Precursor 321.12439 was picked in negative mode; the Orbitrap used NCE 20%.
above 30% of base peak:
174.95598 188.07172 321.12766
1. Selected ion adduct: [M-H]-
2. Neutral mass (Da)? 322.1317
3. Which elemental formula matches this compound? C19H18N2O3
4. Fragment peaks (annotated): 188.07172 C11H10NO2-
5. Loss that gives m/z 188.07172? C8H7NO
